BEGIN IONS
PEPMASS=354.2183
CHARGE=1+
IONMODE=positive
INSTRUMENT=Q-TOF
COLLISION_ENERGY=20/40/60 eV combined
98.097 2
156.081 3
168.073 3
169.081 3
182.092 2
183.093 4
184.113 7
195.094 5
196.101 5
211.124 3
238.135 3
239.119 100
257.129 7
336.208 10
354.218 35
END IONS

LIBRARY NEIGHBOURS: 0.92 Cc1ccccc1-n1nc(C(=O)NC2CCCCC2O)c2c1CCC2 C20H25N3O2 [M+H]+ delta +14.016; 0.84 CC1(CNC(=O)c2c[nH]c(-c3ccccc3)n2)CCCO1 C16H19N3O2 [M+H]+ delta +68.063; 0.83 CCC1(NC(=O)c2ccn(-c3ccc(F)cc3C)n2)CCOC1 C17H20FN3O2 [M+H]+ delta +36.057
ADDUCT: [M+H]+
NEUTRAL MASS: 353.2103
FORMULA: C21H27N3O2
SMILES: Cc1ccc(-n2nc(C(=O)NC3CCCCC3O)c3c2CCC3)c(C)c1
NAME: 1-(2,4-dimethylphenyl)-N-[(1R,2R)-2-hydroxycyclohexyl]-1H,4H,5H,6H-cyclopenta[c]pyrazole-3-carboxamide
